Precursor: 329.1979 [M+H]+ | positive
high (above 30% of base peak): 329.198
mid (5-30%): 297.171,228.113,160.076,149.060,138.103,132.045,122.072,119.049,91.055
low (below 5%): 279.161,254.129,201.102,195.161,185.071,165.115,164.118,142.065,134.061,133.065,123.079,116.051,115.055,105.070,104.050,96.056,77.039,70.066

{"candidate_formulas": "C15H25FN4O3 (-1.4 ppm), C9H26FN8O2P (+1.8 ppm), C18H24N4O2 (+2.1 ppm), C12H29ClN4O4 (+8.8 ppm), C13H22F2N8 (-8.9 ppm); 29 CHNOPSFCl formulas within 10 ppm", "formula": "C18H24N4O2", "fragments": "149.060 C9H9O2+, 119.049 C8H7O+, 91.055 C7H7+", "diagnostic_ions": "91.055 = benzyl/tropylium", "groups": "amide; methoxy; benzene ring", "smiles": "C1Cn2c(C(C)C)nnc2C(C)N1C(=O)c1ccccc1COC", "instrument": "Bruker timsTOF Pro 2", "collision_energy": "stepped 20/40/60 eV", "ccs": "175.0"}
